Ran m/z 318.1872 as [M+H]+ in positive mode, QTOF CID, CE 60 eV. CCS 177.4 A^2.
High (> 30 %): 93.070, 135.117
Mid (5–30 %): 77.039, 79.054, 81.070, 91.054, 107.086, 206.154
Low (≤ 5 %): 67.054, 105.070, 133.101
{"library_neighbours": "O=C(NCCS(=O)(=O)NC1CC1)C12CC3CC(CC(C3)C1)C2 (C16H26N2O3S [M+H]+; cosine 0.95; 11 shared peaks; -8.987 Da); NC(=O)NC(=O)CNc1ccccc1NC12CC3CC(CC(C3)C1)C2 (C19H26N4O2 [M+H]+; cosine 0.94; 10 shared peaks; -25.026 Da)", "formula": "C19H24FNO2", "fragments": "206.154 C13H20NO+, 107.086 C8H11+, 93.070 C7H9+, 79.054 C6H7+, 77.039 C6H5+", "smiles": "O=C(NCCOc1ccccc1F)C12CC3CC(CC(C3)C1)C2", "name": "N-[2-(2-fluorophenoxy)ethyl]adamantane-1-carboxamide"}
